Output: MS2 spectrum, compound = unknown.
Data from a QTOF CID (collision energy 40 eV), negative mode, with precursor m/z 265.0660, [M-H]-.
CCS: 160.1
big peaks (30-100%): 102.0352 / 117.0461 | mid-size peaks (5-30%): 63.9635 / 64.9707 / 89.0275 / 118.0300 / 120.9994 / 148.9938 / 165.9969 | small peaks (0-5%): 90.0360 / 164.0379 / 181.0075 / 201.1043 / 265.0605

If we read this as [M-H]-, the neutral should be 265.0660 + 1.0073 = 266.0733 Da.
For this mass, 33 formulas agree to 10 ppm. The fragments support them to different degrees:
C12H14N2O3S +2.9 ppm, 100%
C8H13F2N4O2P -4.3 ppm, 83%
C10H11FN6S -6.5 ppm, 83%
C5H14F3N4O3P -8.6 ppm, 85%
Only C12H14N2O3S explains m/z 64.9707, assigning it to HO2S-; C5H14F3N4O3P does not.
Assigned: C12H14N2O3S; ppm error +2.9; rings + double bonds 7.
Breaking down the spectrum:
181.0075 C7H5N2O2S-, loss of C5H8O
165.9969 C7H4NO2S-, loss of C5H9NO
164.0379 C5H10NO3S-, loss of C7H3N
148.9938 C7H3NOS-, loss of C5H10NO2
120.9994 C6H3NS-, loss of C6H10NO3
102.0352 C7H4N-, loss of C5H9NO3S
64.9707 HO2S-, loss of C12H12N2O
63.9635 O2S-, loss of C12H13N2O
Possible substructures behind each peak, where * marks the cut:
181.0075 *NS(=O)(=O)c1cccc(C#N)c1
165.9969 *S(=O)(=O)c1cccc(C#N)c1
164.0379 *S(=O)(=O)NCC1CCOC1
102.0352 *c1cccc(C#N)c1
The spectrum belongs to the C12H14N2O3S compound N#Cc1cccc(S(=O)(=O)NCC2CCOC2)c1.
